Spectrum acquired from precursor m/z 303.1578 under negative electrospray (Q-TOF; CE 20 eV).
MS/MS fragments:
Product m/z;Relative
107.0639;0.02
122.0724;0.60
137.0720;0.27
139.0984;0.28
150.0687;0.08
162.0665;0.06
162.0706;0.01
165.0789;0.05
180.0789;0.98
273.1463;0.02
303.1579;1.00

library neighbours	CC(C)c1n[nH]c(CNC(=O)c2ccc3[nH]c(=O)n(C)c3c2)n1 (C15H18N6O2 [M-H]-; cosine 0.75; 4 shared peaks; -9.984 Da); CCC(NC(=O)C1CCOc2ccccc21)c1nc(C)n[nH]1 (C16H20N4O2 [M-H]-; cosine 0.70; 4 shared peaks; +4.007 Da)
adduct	[M-H]-
candidate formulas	C14H20N6O2 (+1.0 ppm), C19H22F2O (+4.0 ppm), C12H25N4O3P (-4.4 ppm), C16H26F2OS (-7.1 ppm), C15H29O2PS (+8.2 ppm); 23 CHNOPSFCl formulas within 10 ppm
formula	C14H20N6O2
precursor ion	C14H19N6O2-
fragments	180.0789 C8H10N3O2-, 139.0984 C6H11N4-, 122.0724 C6H8N3-
smiles	CCc1nc(C(C)NC(=O)c2c[nH]nc2C2CCOC2)n[nH]1
name	N-[1-(5-ethyl-1H-1,2,4-triazol-3-yl)ethyl]-3-(oxolan-3-yl)-1H-pyrazole-4-carboxamide
